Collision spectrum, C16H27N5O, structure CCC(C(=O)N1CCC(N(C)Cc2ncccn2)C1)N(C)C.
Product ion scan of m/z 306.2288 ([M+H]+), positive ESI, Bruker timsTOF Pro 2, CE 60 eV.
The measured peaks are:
86.097 (100), 71.073 (19), 84.081 (5), 81.045 (3), 70.066 (2)
